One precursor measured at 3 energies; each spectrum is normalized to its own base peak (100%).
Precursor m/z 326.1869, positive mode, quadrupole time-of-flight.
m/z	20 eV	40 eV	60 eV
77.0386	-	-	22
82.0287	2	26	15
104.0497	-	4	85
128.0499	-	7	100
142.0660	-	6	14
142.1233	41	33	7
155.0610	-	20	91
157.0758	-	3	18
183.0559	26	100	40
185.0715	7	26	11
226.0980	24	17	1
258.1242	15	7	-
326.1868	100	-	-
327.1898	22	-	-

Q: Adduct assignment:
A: [M+H]+
Q: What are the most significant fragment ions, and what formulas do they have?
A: 258.1242 C14H16N3O2+, 226.0980 C13H12N3O+, 185.0715 C11H9N2O+, 183.0559 C11H7N2O+, 157.0758 C10H9N2+, 155.0610 C10H7N2+, 142.1233 C8H16NO+, 104.0497 C7H6N+
Q: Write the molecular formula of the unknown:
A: C19H23N3O2
Q: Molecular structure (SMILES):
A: COCCN(C(=O)c1cnc(-c2ccccc2)nc1)C1CCCC1
